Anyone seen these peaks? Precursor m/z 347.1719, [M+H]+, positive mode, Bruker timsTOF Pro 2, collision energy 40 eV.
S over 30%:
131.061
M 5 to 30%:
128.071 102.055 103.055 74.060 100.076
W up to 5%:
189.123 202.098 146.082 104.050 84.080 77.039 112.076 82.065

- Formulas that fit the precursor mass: C9H24ClFN8O3 (+0.7 ppm), C17H22N4O4 (+1.5 ppm), C12H23ClN8O2 (+4.0 ppm), C17H22F4N2O (-6.4 ppm), C15H29F3OS2 (+9.9 ppm); 54 CHNOPSFCl formulas within 10 ppm
- MolecularFormula: C17H22N4O4
- Fragment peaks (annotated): 131.061 C8H7N2+, 128.071 C6H10NO2+, 102.055 C4H8NO2+, 100.076 C5H10NO+, 74.060 C3H8NO+
- Putative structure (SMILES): CN(CC(=O)O)CC1CN(C(=O)Cn2ncc3ccccc32)CCO1
